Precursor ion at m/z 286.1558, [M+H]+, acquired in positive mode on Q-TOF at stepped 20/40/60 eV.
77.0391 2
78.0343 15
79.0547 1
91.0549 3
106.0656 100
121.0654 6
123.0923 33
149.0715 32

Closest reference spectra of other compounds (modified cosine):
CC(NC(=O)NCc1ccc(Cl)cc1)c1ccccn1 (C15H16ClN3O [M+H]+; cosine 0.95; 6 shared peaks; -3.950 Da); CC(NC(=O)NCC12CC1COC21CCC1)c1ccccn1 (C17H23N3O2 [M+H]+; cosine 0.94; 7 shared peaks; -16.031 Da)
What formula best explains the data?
C16H19N3O2
Major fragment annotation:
149.0715 C8H9N2O+; 123.0923 C7H11N2+; 106.0656 C7H8N+
What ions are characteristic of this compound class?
91.0549 = benzyl/tropylium, 77.0391 = phenyl
Contained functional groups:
methoxy; urea; benzene ring; pyridine
Please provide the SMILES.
c1cccnc1C(C)NC(=O)NCc1cccc(OC)c1
